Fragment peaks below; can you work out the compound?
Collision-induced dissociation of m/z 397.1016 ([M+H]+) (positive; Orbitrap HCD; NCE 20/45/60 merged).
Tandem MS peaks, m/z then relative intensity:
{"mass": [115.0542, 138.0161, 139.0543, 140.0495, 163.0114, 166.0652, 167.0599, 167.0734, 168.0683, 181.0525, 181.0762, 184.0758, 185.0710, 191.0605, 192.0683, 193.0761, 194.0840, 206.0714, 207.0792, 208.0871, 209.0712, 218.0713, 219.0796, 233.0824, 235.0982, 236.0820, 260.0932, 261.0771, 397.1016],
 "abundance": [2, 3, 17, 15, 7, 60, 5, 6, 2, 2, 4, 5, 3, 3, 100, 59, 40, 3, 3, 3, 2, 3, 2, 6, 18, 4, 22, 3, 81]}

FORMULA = C19H11F3N6O
SMILES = FC(F)(F)c1cc(Oc2ccc(-n3ncc4ccccc43)cc2)n2ncnc2n1
